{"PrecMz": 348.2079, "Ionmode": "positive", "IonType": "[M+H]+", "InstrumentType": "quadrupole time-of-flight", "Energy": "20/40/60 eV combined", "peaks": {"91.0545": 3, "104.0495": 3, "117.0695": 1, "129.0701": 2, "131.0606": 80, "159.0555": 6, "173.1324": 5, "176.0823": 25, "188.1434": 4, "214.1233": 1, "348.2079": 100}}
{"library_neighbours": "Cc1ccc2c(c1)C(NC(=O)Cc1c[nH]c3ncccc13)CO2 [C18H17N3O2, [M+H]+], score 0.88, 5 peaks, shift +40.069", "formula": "C22H25N3O", "smiles": "CC(C)c1ccc2c(c1)C(NC(=O)Cc1c[nH]c3ncccc13)CCC2", "name": "N-[(1R)-7-(propan-2-yl)-1,2,3,4-tetrahydronaphthalen-1-yl]-2-{1H-pyrrolo[2,3-b]pyridin-3-yl}acetamide"}
